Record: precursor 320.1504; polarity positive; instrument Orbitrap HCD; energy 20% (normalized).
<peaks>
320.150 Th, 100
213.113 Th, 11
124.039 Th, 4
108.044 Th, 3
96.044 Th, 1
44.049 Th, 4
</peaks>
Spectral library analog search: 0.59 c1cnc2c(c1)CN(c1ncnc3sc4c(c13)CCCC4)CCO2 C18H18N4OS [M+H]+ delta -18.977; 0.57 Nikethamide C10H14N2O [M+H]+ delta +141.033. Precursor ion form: [M+H]+. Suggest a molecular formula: C18H17N5O. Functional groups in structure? amide; nitrile; pyridine; pyrrolidine. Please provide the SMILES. N#Cc1ccc(N2CC3CN(C(=O)c4ccccn4)CC3C2)nc1.
